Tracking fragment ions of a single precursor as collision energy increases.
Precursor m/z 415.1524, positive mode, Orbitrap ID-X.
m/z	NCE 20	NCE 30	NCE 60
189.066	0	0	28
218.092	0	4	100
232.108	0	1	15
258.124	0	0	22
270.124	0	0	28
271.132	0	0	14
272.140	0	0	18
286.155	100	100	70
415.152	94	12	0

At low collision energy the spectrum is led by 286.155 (C16H20N3O2+); at high energy, 218.092 (C11H12N3O2+) takes over.
- Precursor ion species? [M+H]+
- Which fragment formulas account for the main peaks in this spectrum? 286.155 C16H20N3O2+; 272.140 C15H18N3O2+; 270.124 C15H16N3O2+; 258.124 C14H16N3O2+; 232.108 C12H14N3O2+; 218.092 C11H12N3O2+; 189.066 C10H9N2O2+
- Molecular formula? C21H23ClN4O3
- What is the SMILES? COc1cc2ncnc(N3CCC(COc4ccncc4Cl)CC3)c2cc1OC
